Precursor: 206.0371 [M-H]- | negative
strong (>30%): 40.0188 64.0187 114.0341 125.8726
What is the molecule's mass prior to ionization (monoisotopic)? 207.0444
Determine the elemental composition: C9H6FN3O2
SMILES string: O=C(O)c1cn(-c2ccc(F)cc2)nn1
Which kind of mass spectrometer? Orbitrap ID-X
Energy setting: NCE 60
